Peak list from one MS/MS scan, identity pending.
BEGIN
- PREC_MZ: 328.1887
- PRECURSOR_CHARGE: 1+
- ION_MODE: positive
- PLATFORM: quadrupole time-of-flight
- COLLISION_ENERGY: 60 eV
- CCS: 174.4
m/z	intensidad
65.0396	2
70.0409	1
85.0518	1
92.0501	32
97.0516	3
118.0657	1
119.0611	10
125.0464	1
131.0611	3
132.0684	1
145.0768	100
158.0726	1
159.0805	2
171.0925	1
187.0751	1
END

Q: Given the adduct [M+H]+, what is the neutral mass? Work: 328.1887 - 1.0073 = 327.1814 Da.
31 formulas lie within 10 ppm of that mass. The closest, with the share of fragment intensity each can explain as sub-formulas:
C13H22FN7O2 -1.5 ppm, 98%
C16H21N7O +2.0 ppm, 100%
C14H26N5O2P -3.0 ppm, 98%
C13H25N7OS -8.3 ppm, 98%
Fragment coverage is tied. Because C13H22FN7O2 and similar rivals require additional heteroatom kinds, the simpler C16H21N7O is chosen (+2.0 ppm; RDBE 10).
Major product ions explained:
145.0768 C9H9N2+, loss of C7H13N5O
119.0611 C7H7N2+, loss of C9H15N5O
97.0516 C3H5N4+, loss of C13H17N3O
Which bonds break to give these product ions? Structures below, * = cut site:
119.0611 *c1nc2ccccc2n1*
97.0516 *Cn1cnc(N)n1
The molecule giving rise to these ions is CC(NC(=O)Cn1cnc(N)n1)c1nc2ccccc2n1C(C)C (C16H21N7O).
